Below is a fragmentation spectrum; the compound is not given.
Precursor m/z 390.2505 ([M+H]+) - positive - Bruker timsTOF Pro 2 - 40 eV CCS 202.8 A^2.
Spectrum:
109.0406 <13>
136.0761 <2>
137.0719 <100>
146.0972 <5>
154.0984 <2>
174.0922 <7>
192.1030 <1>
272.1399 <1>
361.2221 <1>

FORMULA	C20H31N5O3
SMILES	CCn1cc(C(=O)NCC23CC(C(=O)N(C)C)(C2)C2(CCNCC2)O3)c(C)n1
